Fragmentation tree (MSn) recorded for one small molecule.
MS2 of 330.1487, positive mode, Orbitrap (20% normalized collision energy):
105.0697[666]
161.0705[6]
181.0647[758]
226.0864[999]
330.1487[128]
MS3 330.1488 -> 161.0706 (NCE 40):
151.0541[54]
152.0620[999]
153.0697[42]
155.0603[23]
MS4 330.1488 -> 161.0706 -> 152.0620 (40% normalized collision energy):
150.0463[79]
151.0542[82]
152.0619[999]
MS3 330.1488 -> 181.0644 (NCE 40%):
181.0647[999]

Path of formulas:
C22H20NO2+ -(C9H11NO)-> C13H9O+
1. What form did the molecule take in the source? [M+H]+
2. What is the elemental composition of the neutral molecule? C22H19NO2
3. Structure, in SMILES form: CC(NC(=O)C1c2ccccc2Oc2ccccc21)c1ccccc1
